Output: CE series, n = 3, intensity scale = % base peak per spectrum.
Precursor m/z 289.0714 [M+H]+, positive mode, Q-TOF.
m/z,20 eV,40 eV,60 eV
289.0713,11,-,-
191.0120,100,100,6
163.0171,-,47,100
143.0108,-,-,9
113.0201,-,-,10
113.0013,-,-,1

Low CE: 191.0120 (C8H3F4O+) most intense. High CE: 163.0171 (C7H3F4+) most intense.
For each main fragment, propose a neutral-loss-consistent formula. 191.0120 C8H3F4O+, 163.0171 C7H3F4+
Elemental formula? C11H8F4N4O
SMILES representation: c1cc(F)cc(C(F)(F)F)c1C(=O)Nc1n[nH]c(C)n1
